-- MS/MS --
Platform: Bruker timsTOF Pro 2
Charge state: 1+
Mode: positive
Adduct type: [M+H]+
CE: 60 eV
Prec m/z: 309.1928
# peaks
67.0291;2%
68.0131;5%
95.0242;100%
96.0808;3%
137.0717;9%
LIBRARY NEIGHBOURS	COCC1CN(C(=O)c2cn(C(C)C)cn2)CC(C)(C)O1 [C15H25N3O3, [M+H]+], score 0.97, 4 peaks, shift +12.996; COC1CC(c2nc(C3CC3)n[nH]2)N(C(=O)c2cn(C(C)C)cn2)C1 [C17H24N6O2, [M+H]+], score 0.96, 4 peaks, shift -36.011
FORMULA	C15H24N4O3
PRECURSOR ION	C15H25N4O3+
SMILES	CNC(=O)CC1(O)CCCN(C(=O)c2cn(C(C)C)cn2)C1
NAME	2-{3-hydroxy-1-[1-(propan-2-yl)-1H-imidazole-4-carbonyl]piperidin-3-yl}-N-methylacetamide
